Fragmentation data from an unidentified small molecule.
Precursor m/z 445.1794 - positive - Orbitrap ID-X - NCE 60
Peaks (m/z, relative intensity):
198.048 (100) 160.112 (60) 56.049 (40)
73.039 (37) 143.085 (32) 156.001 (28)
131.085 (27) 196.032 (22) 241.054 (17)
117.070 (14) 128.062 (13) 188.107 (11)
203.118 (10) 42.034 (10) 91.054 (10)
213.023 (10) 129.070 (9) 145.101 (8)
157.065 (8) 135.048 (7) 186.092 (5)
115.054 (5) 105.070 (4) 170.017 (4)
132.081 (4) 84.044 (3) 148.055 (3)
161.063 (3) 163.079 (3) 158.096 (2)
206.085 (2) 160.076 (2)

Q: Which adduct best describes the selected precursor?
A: [M+H]+
Q: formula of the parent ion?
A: C23H27ClFN4O2+
Q: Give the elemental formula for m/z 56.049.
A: C3H6N+
Q: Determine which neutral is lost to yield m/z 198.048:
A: C13H17N3O2
Q: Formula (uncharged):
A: C23H26ClFN4O2
Q: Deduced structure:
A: NC(=O)C1(c2ccccc2)CCN(C(=O)NC2CCN(c3ccc(Cl)c(F)c3)C2)CC1
